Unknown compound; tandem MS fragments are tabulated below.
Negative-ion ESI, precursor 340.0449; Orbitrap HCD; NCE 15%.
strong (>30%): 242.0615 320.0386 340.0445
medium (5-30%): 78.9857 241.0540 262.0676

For [M-H]- the neutral molecule weighs 340.0449 + 1.0073 = 341.0522.
My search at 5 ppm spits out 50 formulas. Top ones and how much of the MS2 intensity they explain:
C18H12FNO3S 0.0 ppm, 100%
C9H14F2N5O3PS -0.4 ppm, 100%
C15H13F2NO4S -3.4 ppm, 100%
Same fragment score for C15H13F2NO4S and C18H12FNO3S; reported formula C15H13F2NO4S (error -3.4 ppm, RDBE 9).
Subformula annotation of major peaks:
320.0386 C15H11FNO4S-, loss of hydrogen fluoride (FH)
262.0676 C14H10F2NO2-, loss of CH2O2S
242.0615 C14H9FNO2-, loss of CH3FO2S
241.0540 C14H8FNO2-, loss of CH4FO2S
78.9857 CH3O2S-, loss of C14H9F2NO2
Give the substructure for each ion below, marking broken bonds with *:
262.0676 *Nc1ccc(C(C)=O)cc1Oc1ccc(F)cc1F
78.9857 *S(C)(=O)=O
With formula C15H13F2NO4S, the structure that explains the spectrum is CC(=O)c1ccc(NS(C)(=O)=O)c(Oc2ccc(F)cc2F)c1.
How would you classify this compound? Benzenoids > Benzene and substituted derivatives > Diphenylethers
